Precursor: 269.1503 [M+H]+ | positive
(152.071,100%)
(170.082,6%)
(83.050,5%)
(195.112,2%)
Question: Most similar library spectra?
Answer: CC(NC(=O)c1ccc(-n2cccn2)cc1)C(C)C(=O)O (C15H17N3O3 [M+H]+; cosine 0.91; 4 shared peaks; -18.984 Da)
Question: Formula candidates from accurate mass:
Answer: C10H21FN2O5 (-1.6 ppm), C13H20N2O4 (+2.7 ppm), C11H25FN2S2 (-4.8 ppm), C7H21N6O3P (+6.5 ppm); 18 CHNOPSFCl formulas within 10 ppm
Question: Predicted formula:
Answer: C13H20N2O4
Question: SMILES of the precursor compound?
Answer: c1(C(=O)NC(C)C(C)C(=O)O)cc(C(C)(C)C)on1
Question: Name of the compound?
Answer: 3-[(5-tert-butyl-1,2-oxazol-3-yl)formamido]-2-methylbutanoic acid
Question: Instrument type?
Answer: Bruker timsTOF Pro 2
Question: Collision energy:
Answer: 40 eV
Question: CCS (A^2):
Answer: 166.9
